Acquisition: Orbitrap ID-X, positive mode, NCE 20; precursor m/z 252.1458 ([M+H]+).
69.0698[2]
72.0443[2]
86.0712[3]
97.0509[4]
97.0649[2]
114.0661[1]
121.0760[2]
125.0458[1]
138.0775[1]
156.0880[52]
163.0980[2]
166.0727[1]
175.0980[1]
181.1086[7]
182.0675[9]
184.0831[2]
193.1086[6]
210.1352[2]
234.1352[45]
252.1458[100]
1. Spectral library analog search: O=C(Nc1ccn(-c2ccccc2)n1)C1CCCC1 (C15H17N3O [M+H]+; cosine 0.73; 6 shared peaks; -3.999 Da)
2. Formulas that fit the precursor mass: C11H17N5O2 (+1.2 ppm), C11H25NOS2 (+3.1 ppm), C8H18FN5O3 (-3.4 ppm), C6H18ClN9 (+4.6 ppm)
3. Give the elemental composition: C11H17N5O2
4. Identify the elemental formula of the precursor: C11H18N5O2+
5. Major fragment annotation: 234.1352 C11H16N5O+, 193.1086 C9H13N4O+, 182.0675 C6H8N5O2+, 181.1086 C8H13N4O+, 156.0880 C5H10N5O+, 97.0509 C3H5N4+
6. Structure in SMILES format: CNC(=O)Cn1cnc(NC(=O)CCC2CC2)n1
